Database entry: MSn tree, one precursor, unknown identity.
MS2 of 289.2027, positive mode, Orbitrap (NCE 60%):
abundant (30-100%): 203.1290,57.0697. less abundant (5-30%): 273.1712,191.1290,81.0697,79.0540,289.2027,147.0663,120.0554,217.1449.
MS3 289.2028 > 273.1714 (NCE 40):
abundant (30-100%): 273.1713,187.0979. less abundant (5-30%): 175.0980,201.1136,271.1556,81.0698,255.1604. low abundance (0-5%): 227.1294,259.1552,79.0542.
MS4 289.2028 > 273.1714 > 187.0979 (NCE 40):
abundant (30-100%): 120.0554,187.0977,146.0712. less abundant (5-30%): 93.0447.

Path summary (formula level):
C16H25N4O+ -(CH4)-> C15H21N4O+ -(C5H10O)-> C10H11N4+
{"adduct": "[M+H]+", "formula": "C16H24N4O", "smiles": "N1(c2nccn3nc(C(C)(C)C)cc23)CCC(CO)CC1"}
